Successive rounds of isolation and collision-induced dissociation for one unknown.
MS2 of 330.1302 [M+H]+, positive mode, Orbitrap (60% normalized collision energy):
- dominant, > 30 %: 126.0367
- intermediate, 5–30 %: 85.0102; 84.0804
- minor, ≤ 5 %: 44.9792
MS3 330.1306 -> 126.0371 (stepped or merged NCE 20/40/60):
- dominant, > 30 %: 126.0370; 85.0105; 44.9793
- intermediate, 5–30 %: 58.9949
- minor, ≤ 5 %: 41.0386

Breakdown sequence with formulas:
C14H24N3O2S2+ -(C8H16N2O2S)-> C6H8NS+
Top-ranked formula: C14H23N3O2S2. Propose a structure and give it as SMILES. C1CC1S(=O)(=O)NC1CCCN(Cc2sc(C)nc2C)C1.
